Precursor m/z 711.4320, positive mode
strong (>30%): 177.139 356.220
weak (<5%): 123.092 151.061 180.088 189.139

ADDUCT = [2M+H]+
FORMULA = C18H25N7O
FRAGMENTS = 356.220 C18H26N7O+, 177.139 C11H17N2+, 123.092 C7H11N2+
RDBE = 10
SMILES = O=C(c1nc2n(n1)CCCN2)N1CC(C)(C)C1c1nccn1CC1CC1
INSTRUMENT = Bruker timsTOF Pro 2
COLLISION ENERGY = stepped 20/40/60 eV
CCS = 259.8
